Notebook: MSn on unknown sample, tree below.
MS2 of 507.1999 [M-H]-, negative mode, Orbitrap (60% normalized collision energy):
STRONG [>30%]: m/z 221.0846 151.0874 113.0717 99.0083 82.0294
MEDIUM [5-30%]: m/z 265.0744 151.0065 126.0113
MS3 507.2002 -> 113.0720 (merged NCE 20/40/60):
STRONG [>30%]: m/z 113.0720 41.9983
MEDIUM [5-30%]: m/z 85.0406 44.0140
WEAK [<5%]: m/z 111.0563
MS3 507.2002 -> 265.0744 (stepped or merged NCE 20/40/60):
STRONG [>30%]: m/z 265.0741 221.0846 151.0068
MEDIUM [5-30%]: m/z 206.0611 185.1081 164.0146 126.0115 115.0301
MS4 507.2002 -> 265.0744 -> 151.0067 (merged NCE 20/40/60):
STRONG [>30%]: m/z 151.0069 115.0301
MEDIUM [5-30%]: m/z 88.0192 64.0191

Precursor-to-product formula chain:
C24H32ClN4O6- -(C19H23ClN2O5)-> C5H9N2O-
C24H32ClN4O6- -(C11H18N2O4)-> C13H14ClN2O2- -(C6H10O2)-> C7H4ClN2-
Which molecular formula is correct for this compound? C24H33ClN4O6. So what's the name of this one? Belnacasan. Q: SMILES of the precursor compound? c1(C(=O)NC(C(=O)N2CCCC2C(=O)NC2CC(=O)OC2OCC)C(C)(C)C)ccc(N)c(Cl)c1.
